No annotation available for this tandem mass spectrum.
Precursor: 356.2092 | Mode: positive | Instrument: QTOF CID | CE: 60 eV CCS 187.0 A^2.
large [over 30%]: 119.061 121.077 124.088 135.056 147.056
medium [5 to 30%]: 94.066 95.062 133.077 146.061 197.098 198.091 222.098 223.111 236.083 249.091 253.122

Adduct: [M+H]+. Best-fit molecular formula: C19H25N5O2. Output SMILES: Cc1cc(CN)cc(NC(=O)C2CCC(=O)N(C)C2c2cnn(C)c2)c1.
